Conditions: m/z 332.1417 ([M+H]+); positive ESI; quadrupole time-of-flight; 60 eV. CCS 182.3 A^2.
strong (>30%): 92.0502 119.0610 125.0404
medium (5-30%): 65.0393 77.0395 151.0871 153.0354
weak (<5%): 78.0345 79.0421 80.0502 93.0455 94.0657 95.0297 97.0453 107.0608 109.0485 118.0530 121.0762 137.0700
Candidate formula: C17H18FN3O3. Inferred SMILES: COCc1ncc2c(n1)CCN(Cc1ccc(C(=O)O)cc1F)C2.
